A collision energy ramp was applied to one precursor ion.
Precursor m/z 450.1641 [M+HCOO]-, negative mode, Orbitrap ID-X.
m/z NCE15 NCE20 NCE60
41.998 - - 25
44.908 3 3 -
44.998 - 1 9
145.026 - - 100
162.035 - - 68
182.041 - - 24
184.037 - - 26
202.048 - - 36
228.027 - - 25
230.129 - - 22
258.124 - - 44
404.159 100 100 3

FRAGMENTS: 404.159 C21H21F3N3O2-, 258.124 C14H16N3O2-, 230.129 C13H16N3O-, 41.998 CNO-
FORMULA: C21H22F3N3O2
SMILES: O=C(CNC(=O)c1cccc(C(F)(F)F)c1)NC1CCN(Cc2ccccc2)C1
